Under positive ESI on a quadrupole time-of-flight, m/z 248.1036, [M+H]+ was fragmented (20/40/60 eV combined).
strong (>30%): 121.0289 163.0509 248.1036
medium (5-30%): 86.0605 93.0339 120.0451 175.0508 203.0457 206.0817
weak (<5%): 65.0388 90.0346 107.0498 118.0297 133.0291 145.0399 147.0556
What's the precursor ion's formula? C12H14N3O3+. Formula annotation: C12H13N3O3. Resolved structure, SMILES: CCNC(=O)COc1ccc(-c2nnco2)cc1.
